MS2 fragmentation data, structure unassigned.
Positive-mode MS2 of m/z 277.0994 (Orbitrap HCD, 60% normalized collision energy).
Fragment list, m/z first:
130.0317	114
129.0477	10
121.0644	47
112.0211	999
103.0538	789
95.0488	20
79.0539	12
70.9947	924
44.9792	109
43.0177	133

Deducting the [M+H]+ adduct from the precursor gives 277.0994 - 1.0073 = 276.0921 Da.
There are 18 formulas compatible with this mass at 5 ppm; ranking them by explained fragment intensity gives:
C7H13FN8OS +1.5 ppm, 100%
C14H16N2O2S -4.1 ppm, 100%
C9H17ClN6S -1.0 ppm, 90%
C12H15F3N2S +4.8 ppm, 90%
Coverage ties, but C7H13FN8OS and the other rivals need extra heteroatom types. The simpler C14H16N2O2S is right (-4.1 ppm; RDBE 8).
Explained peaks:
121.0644 C8H9O+, loss of C6H8N2OS
112.0211 C5H6NS+, loss of C9H11NO2
103.0538 C8H7+, loss of C6H10N2O2S
43.0177 C2H3O+, loss of C12H14N2OS
Fragments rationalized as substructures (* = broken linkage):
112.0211 *Cc1csc(C)n1
103.0538 *C(*)(C)c1ccccc1
Confirmed: Cc1nc(CNC(C)(C(=O)O)c2ccccc2)cs1 (C14H16N2O2S).
